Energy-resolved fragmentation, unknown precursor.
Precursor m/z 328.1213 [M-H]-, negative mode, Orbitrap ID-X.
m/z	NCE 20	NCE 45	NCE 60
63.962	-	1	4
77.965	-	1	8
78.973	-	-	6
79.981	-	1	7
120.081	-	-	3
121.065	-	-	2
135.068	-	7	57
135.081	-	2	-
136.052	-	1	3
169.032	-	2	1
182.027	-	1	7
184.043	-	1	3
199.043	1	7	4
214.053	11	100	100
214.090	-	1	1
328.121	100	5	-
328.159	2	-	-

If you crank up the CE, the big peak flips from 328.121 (C15H22NO5S-) to 214.053 (C9H12NO3S-).
Molecular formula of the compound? C15H23NO5S
Any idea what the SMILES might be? COc1cc(C)c(C)cc1S(=O)(=O)NCC1(O)CCOCC1
